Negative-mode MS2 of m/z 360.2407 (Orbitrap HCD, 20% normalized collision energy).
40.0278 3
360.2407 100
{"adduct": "[M-H]-", "candidate_formulas": "C19H31N5O2 (+0.6 ppm), C16H32FN5O3 (-2.6 ppm), C14H32ClN9 (+2.9 ppm), C17H36N3O3P (-4.0 ppm), C18H36ClN3O2 (-4.5 ppm); 8 CHNOPSFCl formulas within 5 ppm", "formula": "C19H31N5O2"}
